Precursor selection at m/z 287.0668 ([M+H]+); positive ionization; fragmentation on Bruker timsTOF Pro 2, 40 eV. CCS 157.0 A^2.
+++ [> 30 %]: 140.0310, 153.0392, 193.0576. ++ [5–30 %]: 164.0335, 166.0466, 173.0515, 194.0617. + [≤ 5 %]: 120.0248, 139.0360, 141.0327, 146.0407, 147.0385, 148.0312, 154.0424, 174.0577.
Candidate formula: C12H12F2N2O2S
Which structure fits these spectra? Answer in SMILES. CCS(=O)(=O)Cc1ccn(-c2c(F)cccc2F)n1
